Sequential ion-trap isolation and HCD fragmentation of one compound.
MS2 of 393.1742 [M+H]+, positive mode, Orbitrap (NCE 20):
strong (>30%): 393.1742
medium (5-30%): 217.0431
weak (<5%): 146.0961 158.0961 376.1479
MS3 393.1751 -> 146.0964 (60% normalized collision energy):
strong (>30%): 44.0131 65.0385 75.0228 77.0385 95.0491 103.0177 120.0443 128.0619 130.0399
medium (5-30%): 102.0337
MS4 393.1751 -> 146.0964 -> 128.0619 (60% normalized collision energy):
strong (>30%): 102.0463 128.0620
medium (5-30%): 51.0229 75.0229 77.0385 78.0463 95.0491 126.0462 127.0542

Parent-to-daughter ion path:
C22H25N4OS+ -(C12H13N3OS)-> C10H12N+ -(H4N)-> C10H8+
Question: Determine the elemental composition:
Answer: C22H24N4OS
Question: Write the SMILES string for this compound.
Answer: NCC1CN(Cc2csc(-c3ccc(C(N)=O)cc3)n2)CC1c1ccccc1
